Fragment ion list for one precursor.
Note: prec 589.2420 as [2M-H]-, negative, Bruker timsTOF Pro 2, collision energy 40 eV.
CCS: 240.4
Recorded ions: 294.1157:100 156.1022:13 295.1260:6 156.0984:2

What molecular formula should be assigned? C15H21NO3S. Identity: 2-[3-(thiophen-3-yl)propanamido]cycloheptane-1-carboxylic acid. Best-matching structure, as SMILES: O=C(CCc1ccsc1)NC1CCCCCC1C(=O)O.
